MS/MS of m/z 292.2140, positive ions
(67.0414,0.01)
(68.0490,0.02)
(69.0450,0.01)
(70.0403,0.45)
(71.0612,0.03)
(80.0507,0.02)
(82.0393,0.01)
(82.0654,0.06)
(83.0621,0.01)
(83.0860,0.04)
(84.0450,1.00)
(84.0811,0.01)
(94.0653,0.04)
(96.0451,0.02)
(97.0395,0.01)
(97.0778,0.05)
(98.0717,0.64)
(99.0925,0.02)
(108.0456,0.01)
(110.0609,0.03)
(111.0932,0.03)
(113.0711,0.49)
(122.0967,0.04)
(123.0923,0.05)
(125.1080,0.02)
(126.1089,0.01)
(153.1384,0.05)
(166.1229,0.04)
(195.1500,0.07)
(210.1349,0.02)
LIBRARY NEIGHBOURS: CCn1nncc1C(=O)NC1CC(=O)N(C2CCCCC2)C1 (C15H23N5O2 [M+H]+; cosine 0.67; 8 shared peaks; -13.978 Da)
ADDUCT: [M+H]+
FORMULA: C15H25N5O
SMILES: CCn1nncc1CNC1CC(=O)N(C2CCCCC2)C1
INSTRUMENT: Bruker timsTOF Pro 2
COLLISION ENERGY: 40 eV
CCS: 172.1
